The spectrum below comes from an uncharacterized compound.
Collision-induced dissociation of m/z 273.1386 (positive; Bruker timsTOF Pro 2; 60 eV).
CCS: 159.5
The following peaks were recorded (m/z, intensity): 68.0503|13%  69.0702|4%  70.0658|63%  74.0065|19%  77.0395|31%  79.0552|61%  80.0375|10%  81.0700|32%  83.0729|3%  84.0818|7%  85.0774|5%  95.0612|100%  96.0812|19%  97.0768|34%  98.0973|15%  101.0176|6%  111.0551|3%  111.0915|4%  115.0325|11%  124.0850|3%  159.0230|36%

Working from [M+H]+: M = 273.1386 - 1.0073 = 272.1313 Da.
Against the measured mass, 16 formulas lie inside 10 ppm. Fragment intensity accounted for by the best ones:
C19H16N2 -0.1 ppm, 91%
C9H14F2N8 +1.4 ppm, 92%
C11H20N4O2S +2.3 ppm, 99%
C13H18F2N2O2 -8.5 ppm, 87%
Unlike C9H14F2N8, C11H20N4O2S can explain m/z 74.0065, namely as C2H4NS+.
With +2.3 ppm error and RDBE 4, C11H20N4O2S fits the fragments better than the alternatives.
What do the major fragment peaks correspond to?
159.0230 C5H7N2O2S+, loss of C6H14N2
98.0973 C6H12N+, loss of C5H9N3O2S
97.0768 C5H9N2+, loss of C6H12N2O2S
96.0812 C6H10N+, loss of C5H11N3O2S
95.0612 C5H7N2+, loss of C6H14N2O2S
81.0700 C6H9+, loss of C5H12N4O2S
79.0552 C6H7+, loss of C5H14N4O2S
74.0065 C2H4NS+, loss of C9H17N3O2
70.0658 C4H8N+, loss of C7H13N3O2S; pyrrolinium (proline/pyrrolidine immonium)
Pieces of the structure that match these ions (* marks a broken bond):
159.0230 *S(=O)(=O)c1cn(C)c(C)n1
98.0973 *CCC1CCCN1
97.0768 *c1cn(C)c(C)n1
96.0812 *CCC1CCCN1
So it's Cc1nc(S(=O)(=O)NCCC2CCCN2)cn1C, which fits C11H20N4O2S.
